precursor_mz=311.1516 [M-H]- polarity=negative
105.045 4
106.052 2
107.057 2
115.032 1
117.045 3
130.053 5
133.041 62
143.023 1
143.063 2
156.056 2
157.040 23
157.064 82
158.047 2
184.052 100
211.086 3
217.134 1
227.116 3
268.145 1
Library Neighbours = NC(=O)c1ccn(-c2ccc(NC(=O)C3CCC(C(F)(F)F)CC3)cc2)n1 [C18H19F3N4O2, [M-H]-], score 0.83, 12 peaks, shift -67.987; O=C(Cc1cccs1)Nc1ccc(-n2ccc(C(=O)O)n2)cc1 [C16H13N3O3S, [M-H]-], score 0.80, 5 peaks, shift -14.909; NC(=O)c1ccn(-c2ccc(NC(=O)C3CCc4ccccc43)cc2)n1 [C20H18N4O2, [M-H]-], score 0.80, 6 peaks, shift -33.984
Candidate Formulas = C17H20N4O2 (+0.8 ppm), C15H25N2O3P (-4.5 ppm), C10H25N4O5P (+8.4 ppm), C13H16N10 (+9.4 ppm); 31 CHNOPSFCl formulas within 10 ppm
Formula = C17H20N4O2
Smiles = CC1(C(=O)Nc2ccc(-n3ccc(C(N)=O)n3)cc2)CCCC1
Name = 1-[4-(1-methylcyclopentaneamido)phenyl]-1H-pyrazole-3-carboxamide
Instrument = Bruker timsTOF Pro 2
Collision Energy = 60 eV
Ccs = 185.3
